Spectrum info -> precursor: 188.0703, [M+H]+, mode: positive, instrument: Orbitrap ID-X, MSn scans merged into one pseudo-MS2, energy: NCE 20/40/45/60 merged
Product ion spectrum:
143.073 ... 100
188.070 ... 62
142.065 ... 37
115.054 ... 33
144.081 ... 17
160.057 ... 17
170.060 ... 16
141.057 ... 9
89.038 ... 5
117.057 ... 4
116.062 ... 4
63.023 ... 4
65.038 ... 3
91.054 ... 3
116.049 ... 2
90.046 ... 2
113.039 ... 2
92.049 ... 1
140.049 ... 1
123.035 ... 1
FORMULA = C11H9NO2
GROUPS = carboxylic acid; benzene ring; pyridine
SMILES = O=C(O)Cc1ccc2cnccc2c1
NAME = 2-(isoquinolin-6-yl)acetic acid
